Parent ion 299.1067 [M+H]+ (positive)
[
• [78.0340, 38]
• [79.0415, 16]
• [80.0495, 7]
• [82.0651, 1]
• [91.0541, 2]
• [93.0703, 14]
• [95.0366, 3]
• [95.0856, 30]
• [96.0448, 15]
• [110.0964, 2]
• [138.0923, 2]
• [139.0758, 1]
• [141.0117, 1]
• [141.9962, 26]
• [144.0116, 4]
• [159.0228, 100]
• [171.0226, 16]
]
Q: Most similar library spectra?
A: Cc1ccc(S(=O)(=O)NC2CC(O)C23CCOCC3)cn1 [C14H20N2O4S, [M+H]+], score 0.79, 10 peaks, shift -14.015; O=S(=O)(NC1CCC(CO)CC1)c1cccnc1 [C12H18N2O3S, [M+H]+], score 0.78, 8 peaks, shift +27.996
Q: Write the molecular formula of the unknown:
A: C13H18N2O4S
Q: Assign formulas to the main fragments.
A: 171.0226 C6H7N2O2S+, 141.9962 C5H4NO2S+, 95.0856 C7H11+, 79.0415 C5H5N+, 78.0340 C5H4N+
Q: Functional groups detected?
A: carboxylic acid, sulfonamide, pyridine
Q: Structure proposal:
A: O=C(O)C1CCC(CNS(=O)(=O)c2cccnc2)CC1
Q: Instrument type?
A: Bruker timsTOF Pro 2
Q: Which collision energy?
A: 40 eV
Q: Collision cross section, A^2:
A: 164.0
